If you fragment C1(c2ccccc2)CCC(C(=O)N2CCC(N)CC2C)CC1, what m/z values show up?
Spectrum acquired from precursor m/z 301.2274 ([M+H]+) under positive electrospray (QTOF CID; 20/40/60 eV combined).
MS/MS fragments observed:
81.070	9	C6H9+
91.055	100	C7H7+
98.097	46	C6H12N+
115.055	2	C9H7+
115.123	33	C6H15N2+
117.070	7	C9H9+
159.117	23	C12H15+
284.200	3	C19H26NO+
301.228	34	C19H29N2O+
